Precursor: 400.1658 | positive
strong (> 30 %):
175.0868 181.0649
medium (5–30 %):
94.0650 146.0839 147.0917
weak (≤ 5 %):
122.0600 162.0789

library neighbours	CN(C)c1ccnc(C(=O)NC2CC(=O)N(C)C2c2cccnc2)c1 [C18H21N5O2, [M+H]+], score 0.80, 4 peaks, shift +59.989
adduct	[M+H]+
formula	C24H21N3O3
fragments	181.0649 C13H9O+; 175.0868 C10H11N2O+; 162.0789 C9H10N2O+; 147.0917 C9H11N2+; 146.0839 C9H10N2+; 94.0650 C6H8N+
smiles	Cn1cc(-c2ccco2)nc1CCNC(=O)C1c2ccccc2Oc2ccccc21
instrument	Orbitrap ID-X
collision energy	NCE 60%
